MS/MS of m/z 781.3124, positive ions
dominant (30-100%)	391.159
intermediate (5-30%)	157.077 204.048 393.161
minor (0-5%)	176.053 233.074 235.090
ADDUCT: [2M+H]+
FORMULA: C22H22N4OS
PRECURSOR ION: C44H45N8O2S2+
FRAGMENTS: 391.159 C22H23N4OS+, 204.048 C11H10NOS+, 157.077 C10H9N2+
SMILES: Cc1cc(C)c2c(C)c(C(=O)N(C)Cc3cnn(-c4ccccc4)c3)sc2n1
NAME: N,3,4,6-tetramethyl-N-[(1-phenyl-1H-pyrazol-4-yl)methyl]thieno[2,3-b]pyridine-2-carboxamide
INSTRUMENT: Bruker timsTOF Pro 2
COLLISION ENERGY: 60 eV
CCS: 271.2
